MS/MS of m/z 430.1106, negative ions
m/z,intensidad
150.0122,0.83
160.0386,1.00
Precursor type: [M+Cl]-
Neutral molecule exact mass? 395.1416
Formulas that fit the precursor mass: C20H21N5O2S (-1.0 ppm), C10H27FN5O6PS (+2.1 ppm), C15H21F4N5OS (+2.3 ppm), C12H20ClF2N9O2 (+3.9 ppm), C15H16F3N9O (-4.5 ppm); 58 CHNOPSFCl formulas within 5 ppm
Top-ranked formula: C20H21N5O2S
What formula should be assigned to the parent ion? C20H21ClN5O2S-
Structure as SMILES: O=C(CNC(=O)c1ccccc1)NC1CCN(c2nc3cccnc3s2)CC1
Instrument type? Orbitrap ID-X
Collision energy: NCE 60
